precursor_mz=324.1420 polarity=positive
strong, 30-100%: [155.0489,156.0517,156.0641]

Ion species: [M+Na]+
Calculate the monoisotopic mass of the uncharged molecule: 301.1525
Possible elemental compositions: C10H20ClN9 (-0.8 ppm), C14H23NO6 (+0.8 ppm), C15H27NOS2 (-2.1 ppm), C9H24ClN5O4 (+3.6 ppm); 13 CHNOPSFCl formulas within 5 ppm
What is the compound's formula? C14H23NO6
IHD? 4
Report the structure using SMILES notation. C=C(C(=O)OC)N(C(=O)OC(C)(C)C)C(=O)OC(C)(C)C
Instrument: Orbitrap ID-X
Energy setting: 60% (normalized)
